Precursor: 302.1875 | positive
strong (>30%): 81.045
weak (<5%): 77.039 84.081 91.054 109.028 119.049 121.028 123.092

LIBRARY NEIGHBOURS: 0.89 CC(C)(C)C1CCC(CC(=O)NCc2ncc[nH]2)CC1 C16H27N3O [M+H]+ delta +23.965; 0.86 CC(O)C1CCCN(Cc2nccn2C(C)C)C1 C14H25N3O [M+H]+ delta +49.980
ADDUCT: [M+H]+
FORMULA: C17H23N3O2
FRAGMENTS: 121.028 C7H5O2+, 81.045 C4H5N2+
SMILES: CC(C)n1ccnc1CN(C)CC1COc2ccccc2O1
INSTRUMENT: Bruker timsTOF Pro 2
COLLISION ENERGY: 60 eV
CCS: 167.1
